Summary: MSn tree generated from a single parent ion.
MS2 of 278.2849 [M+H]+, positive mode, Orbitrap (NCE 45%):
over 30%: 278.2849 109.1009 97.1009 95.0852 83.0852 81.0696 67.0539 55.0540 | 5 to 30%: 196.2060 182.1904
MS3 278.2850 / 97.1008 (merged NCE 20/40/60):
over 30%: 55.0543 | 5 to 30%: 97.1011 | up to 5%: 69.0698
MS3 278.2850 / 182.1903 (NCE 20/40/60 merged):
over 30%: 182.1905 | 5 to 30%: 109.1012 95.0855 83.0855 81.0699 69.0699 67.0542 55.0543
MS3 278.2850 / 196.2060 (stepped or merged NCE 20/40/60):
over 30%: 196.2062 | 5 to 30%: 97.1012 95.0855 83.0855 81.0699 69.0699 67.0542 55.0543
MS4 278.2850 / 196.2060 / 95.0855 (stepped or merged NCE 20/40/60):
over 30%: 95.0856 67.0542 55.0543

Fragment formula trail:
C19H36N+, minus C12H23N gives C7H13+
C19H36N+, minus C7H12 gives C12H24N+
C19H36N+, minus C6H10 gives C13H26N+, minus C6H15N gives C7H11+
Suggest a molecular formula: C19H35N. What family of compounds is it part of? Organoheterocyclic compounds / Piperidines. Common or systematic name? Perhexiline. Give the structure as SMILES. C1CCC(C(CC2CCCCN2)C2CCCCC2)CC1.
